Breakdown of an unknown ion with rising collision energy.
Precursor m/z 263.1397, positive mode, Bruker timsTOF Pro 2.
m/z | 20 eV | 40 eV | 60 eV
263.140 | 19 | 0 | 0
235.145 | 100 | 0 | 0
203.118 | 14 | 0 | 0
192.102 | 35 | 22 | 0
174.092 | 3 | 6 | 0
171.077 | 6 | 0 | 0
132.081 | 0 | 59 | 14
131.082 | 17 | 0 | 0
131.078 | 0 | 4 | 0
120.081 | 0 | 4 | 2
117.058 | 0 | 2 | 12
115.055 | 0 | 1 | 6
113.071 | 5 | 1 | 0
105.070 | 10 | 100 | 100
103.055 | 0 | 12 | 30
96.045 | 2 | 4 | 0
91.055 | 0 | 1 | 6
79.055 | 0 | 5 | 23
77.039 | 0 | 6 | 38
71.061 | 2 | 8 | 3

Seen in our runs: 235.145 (C13H19N2O2+) tops the low-energy scan, 105.070 (C8H9+) tops the high-energy scan.
{"adduct": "[M+H]+", "fragments": "235.145 C13H19N2O2+; 203.118 C12H15N2O+; 192.102 C11H14NO2+; 132.081 C9H10N+; 131.082 C5H11N2O2+; 117.058 C8H7N+; 105.070 C8H9+; 103.055 C8H7+", "formula": "C14H18N2O3", "name": "3-[2-(2-methylphenyl)-3-oxopiperazin-1-yl]propanoic acid", "smiles": "C(=O)(O)CCN1CCNC(=O)C1c1ccccc1C"}
